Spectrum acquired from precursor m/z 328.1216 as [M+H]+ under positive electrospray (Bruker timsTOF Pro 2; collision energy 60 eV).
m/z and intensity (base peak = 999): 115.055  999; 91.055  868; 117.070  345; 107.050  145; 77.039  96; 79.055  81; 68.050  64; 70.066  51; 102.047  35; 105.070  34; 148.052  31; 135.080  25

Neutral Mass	327.1140
Diagnostic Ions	77.039 = phenyl, 70.066 = pyrrolinium (proline/pyrrolidine immonium)
Formula	C15H21NO5S
Rdbe	6
Smiles	COC1CCN(S(=O)(=O)c2ccc(C(C)(C)C(=O)O)cc2)C1
